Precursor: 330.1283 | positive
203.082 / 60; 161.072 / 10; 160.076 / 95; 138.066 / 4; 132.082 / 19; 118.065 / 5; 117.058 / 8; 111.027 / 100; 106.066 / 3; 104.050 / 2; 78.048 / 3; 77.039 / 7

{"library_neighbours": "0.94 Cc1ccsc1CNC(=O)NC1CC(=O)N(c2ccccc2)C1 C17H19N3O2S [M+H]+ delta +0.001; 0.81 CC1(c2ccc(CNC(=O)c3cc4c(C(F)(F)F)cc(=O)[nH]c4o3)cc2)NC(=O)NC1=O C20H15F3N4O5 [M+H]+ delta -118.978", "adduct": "[M+H]+", "candidate_formulas": "C17H19N3O2S (+3.7 ppm), C16H21ClFNO3 (+4.9 ppm), C22H19NS (-8.5 ppm), C9H18ClF2N7O2 (+9.6 ppm); 52 CHNOPSFCl formulas within 10 ppm", "formula": "C17H19N3O2S", "fragments": "203.082 C11H11N2O2+; 160.076 C10H10NO+; 111.027 C6H7S+", "groups": "lactam, urea, benzene ring, thiophene", "smiles": "Cc1ccc(CNC(=O)NC2CC(=O)N(c3ccccc3)C2)s1", "name": "3-[(5-methylthiophen-2-yl)methyl]-1-(5-oxo-1-phenylpyrrolidin-3-yl)urea", "instrument": "Bruker timsTOF Pro 2", "collision_energy": "40 eV"}
